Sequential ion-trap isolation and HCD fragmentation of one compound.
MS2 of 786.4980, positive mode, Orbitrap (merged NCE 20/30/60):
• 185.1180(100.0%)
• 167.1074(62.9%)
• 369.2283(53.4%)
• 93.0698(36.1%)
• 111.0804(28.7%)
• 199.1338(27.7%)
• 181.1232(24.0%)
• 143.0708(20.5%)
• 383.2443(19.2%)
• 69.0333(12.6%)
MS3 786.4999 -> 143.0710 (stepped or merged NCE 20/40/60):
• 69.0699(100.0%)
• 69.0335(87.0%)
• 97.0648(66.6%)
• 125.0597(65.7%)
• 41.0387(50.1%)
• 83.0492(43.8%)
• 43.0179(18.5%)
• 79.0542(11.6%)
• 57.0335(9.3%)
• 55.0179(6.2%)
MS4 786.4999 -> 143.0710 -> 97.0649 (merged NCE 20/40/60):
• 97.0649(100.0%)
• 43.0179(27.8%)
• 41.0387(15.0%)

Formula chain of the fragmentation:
C41H72NO13+ -(C34H61NO10)-> C7H11O3+ -(CH2O2)-> C6H9O+
ADDUCT	[M+NH4]+
FORMULA	C41H68O13
SMILES	CC(CC1CCC(C(C)C(=O)OC(C)CC2CCC(C(C)C(=O)O)O2)O1)OC(=O)C(C)C1CCC(CC(C)OC(=O)C(C)C2CCC(CC(O)CC)O2)O1
